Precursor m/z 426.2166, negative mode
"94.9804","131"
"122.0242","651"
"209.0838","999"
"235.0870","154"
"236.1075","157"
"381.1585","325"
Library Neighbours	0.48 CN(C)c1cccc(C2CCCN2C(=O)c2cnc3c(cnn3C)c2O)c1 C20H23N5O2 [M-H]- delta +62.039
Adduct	[M-H]-
Formula	C27H29N3O2
Fragments	381.1585 C25H21N2O2-, 236.1075 C16H14NO-, 235.0870 C15H11N2O-, 209.0838 C14H11NO-
Neutral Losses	C2H7N (dimethylamine or ethylamine) to 381.1585
Class	Benzene and substituted derivatives / Anilides
Groups	amide, tertiary amine, benzene ring
Smiles	Cc1ccccc1C(=O)Nc1ccc(C(=O)N2CCCC(N(C)C)c3ccccc32)cc1
Name	Mozavaptan
Instrument	Orbitrap ID-X
Collision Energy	NCE 60
